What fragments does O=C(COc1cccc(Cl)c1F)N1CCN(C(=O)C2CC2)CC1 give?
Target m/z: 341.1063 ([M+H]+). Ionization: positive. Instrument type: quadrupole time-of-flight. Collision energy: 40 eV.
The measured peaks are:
69.035;773 (C4H5O+) / 69.059;306 (C4H7N+) / 85.053;354 (C4H7NO+) / 85.077;272 (C4H9N2+) / 87.093;348 (C4H11N2+) / 159.001;471 (C7H5ClFO+) / 230.039;674 / 273.081;1000 (C12H15ClFN2O2+)
CCS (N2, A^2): 177.7
